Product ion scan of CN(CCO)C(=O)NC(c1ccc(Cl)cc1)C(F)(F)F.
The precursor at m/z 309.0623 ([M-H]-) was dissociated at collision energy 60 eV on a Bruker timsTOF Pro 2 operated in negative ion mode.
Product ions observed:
68.996  100 = CF3-, 111.002  18, 130.029  17 = C8H4NO-, 150.017  3 = C5H3F3NO-, 178.010  13 = C9H2F2NO-
178.014  10, 194.990  18, 205.018  12, 213.981  8, 213.989  16
